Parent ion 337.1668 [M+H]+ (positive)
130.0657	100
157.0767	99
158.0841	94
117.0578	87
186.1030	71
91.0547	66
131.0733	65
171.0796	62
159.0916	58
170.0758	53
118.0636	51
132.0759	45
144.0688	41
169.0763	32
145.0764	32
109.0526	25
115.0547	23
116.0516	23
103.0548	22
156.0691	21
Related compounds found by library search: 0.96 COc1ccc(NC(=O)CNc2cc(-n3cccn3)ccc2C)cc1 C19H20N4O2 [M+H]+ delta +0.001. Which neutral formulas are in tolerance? C13H25ClF4N2O (+1.1 ppm), C19H20N4O2 (+2.7 ppm), C19H28OS2 (+4.1 ppm), C12H17FN10O (+7.3 ppm), C17H19F3N4 (+9.9 ppm); 43 CHNOPSFCl formulas within 10 ppm. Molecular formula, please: C19H20N4O2. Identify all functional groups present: amide; methoxy; aniline nitrogen; benzene ring; pyrazole. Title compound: N-(2-methoxyphenyl)-2-{[2-methyl-5-(1H-pyrazol-1-yl)phenyl]amino}acetamide. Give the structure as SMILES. COc1ccccc1NC(=O)CNc1cc(-n2cccn2)ccc1C. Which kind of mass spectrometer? Bruker timsTOF Pro 2. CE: 60 eV. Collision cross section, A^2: 173.8.
